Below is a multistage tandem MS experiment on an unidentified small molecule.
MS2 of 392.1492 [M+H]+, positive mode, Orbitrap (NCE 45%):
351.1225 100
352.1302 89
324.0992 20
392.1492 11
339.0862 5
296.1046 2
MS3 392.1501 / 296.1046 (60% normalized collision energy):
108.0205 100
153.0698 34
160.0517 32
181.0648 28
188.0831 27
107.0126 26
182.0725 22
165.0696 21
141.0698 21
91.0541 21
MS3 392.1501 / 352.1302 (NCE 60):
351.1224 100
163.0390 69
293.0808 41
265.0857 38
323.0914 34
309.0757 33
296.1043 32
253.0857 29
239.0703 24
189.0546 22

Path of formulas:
C23H22NO5+, minus C5H6NO gives C18H16O4+
C23H22NO5+, minus C2H2N gives C21H20O5+
Anyone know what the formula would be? C23H21NO5
Which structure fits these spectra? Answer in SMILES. CCc1cc2c(=O)c(-c3ccc4c(c3)OCCCO4)c(C)oc2cc1OCC#N
